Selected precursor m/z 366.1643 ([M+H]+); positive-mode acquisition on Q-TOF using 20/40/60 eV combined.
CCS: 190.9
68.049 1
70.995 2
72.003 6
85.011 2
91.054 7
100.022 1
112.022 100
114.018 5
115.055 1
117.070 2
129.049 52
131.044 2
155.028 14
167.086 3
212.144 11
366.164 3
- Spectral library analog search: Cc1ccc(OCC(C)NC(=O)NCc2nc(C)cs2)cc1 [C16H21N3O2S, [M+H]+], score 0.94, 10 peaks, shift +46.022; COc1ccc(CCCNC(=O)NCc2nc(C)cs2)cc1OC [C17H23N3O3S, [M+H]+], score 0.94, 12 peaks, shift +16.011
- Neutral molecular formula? C21H23N3OS
- Peak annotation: 155.028 C6H7N2OS+, 129.049 C5H9N2S+, 112.022 C5H6NS+
- How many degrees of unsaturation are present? 12
- SMILES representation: Cc1csc(CNC(=O)NCCC(c2ccccc2)c2ccccc2)n1
